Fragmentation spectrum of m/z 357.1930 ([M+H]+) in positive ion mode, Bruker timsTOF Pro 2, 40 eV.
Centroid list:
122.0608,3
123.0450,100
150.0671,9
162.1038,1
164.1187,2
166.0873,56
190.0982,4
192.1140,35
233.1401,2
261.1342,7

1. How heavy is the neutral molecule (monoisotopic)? 356.1848
2. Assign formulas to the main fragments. 192.1140 C10H14N3O+, 166.0873 C9H12NO2+, 123.0450 C7H7O2+
3. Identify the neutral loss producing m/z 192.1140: C9H11NO2
4. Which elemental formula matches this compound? C19H24N4O3
5. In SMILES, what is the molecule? Cc1cc(C)c(C(=O)N2CCOC(c3ccnc(N4CCCC4)n3)C2)o1
6. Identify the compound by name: 4-(3,5-dimethylfuran-2-carbonyl)-2-[2-(pyrrolidin-1-yl)pyrimidin-4-yl]morpholine
